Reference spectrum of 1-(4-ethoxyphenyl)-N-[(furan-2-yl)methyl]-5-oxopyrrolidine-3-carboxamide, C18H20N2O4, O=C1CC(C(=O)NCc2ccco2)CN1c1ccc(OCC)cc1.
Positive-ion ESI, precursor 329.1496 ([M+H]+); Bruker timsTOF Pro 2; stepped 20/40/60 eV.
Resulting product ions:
[81.0335, 76] (C5H5O+),[94.0414, 10] (C6H6O+),[122.0604, 44] (C7H8NO+),[150.0919, 100] (C9H12NO+),[180.0664, 4] (C9H10NO3+),[204.1019, 3] (C12H14NO2+),[261.1236, 8] (C14H17N2O3+),[329.1499, 18] (C18H21N2O4+)
